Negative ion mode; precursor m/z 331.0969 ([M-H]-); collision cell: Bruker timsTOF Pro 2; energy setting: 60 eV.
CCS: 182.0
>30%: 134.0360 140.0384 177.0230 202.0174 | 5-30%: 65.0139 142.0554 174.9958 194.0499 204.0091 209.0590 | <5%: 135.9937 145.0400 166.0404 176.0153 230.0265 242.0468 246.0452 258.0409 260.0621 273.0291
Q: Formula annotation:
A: C16H17ClN4O2
Q: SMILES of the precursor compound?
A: CC1C(=O)NCCCN1C(=O)c1cc(-c2ccc(Cl)cc2)n[nH]1
